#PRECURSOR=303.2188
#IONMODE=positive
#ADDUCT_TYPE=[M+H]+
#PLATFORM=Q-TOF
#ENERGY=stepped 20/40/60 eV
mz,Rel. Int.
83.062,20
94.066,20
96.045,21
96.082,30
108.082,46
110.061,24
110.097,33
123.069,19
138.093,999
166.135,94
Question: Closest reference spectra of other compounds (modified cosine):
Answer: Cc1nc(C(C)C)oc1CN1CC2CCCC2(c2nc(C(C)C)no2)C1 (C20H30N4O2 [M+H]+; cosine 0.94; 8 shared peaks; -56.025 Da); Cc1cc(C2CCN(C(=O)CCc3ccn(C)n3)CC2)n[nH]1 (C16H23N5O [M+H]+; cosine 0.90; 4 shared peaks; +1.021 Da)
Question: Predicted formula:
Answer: C17H26N4O
Question: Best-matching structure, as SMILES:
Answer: C(C)(C)c1nc(C)c(CN2CCCCC2c2ccnn2C)o1
